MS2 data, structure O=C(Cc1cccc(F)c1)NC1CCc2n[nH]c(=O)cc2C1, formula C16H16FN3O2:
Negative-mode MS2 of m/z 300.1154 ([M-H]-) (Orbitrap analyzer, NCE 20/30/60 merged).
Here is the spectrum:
109.0454 100; 300.1151 59; 190.0618 46; 41.9980 45; 147.0559 29; 152.0514 6; 89.0388 3; 134.0405 3; 252.0564 2
